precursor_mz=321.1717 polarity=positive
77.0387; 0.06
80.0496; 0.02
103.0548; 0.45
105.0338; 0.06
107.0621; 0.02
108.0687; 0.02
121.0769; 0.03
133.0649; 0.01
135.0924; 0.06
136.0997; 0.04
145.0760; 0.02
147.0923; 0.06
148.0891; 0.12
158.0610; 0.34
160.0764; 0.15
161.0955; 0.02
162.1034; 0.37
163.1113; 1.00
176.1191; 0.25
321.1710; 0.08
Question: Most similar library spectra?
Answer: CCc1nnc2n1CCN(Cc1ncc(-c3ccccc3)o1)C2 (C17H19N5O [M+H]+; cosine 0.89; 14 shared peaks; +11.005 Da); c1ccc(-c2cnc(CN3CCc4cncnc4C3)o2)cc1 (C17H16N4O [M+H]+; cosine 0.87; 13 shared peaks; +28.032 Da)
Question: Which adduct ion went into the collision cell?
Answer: [M+H]+
Question: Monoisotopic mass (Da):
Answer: 320.1637
Question: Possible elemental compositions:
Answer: C13H25ClF4N2 (+0.6 ppm), C19H20N4O (+2.2 ppm), C15H25FO6 (+2.8 ppm), C12H17FN10 (+7.0 ppm); 30 CHNOPSFCl formulas within 10 ppm
Question: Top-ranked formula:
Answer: C19H20N4O
Question: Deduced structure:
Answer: CCc1ncc2c(n1)CN(Cc1ncc(-c3ccccc3)o1)CC2
Question: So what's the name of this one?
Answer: 2-({2-ethyl-5H,6H,7H,8H-pyrido[3,4-d]pyrimidin-7-yl}methyl)-5-phenyl-1,3-oxazole
Question: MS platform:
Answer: Bruker timsTOF Pro 2
Question: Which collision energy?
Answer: 20/40/60 eV combined
Question: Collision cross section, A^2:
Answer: 180.8
